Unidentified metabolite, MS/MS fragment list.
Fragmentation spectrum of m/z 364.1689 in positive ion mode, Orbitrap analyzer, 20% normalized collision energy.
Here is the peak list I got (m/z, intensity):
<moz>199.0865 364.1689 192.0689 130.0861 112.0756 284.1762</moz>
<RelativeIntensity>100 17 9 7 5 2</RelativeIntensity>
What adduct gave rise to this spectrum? [M+H]+
Molecular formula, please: C18H25N3O3S
2D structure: n1cc(C(=O)N(C)CC(C)(C)S(C)(=O)=O)c(C)n1-c1ccccc1C
